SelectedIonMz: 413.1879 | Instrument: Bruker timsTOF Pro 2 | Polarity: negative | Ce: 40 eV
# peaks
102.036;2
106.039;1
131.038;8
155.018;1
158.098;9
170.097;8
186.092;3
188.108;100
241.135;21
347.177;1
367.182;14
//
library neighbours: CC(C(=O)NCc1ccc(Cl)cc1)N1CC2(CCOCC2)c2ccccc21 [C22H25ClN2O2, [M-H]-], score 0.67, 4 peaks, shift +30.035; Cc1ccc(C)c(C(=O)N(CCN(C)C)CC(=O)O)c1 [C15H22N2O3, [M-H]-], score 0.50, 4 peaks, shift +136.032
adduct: [M+HCOO]-
candidate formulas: C22H25FN2O2 (-0.8 ppm), C12H29ClN8OS (+6.4 ppm), C14H30ClFN6S (-7.7 ppm); 51 CHNOPSFCl formulas within 10 ppm
formula: C22H25FN2O2
fragments: 367.182 C22H24FN2O2-; 241.135 C15H17N2O-; 188.108 C12H14NO-; 170.097 C12H12N-; 131.038 C8H5NO-
rdbe: 11
smiles: CC(C(=O)NCc1ccccc1F)N1CC2(CCOCC2)c2ccccc21
